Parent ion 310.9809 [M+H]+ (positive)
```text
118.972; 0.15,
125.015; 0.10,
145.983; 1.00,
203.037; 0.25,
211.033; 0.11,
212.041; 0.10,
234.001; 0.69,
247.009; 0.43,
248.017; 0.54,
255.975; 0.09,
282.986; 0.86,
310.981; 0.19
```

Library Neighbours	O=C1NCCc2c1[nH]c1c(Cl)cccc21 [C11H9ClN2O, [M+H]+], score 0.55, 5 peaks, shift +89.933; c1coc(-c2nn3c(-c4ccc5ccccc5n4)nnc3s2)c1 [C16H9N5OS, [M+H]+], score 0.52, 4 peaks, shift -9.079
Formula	C13H8Cl2N2OS
Fragments	282.986 C12H9Cl2N2S+; 248.017 C12H9ClN2S+; 247.009 C12H8ClN2S+; 234.001 C11H7ClN2S+; 145.983 C5H5ClNS+
Diagnostic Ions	125.015 = chlorobenzyl
Smiles	O=C1CN=C(c2ccccc2Cl)c2cc(Cl)sc2N1
Instrument	Orbitrap ID-X
Collision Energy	NCE 45
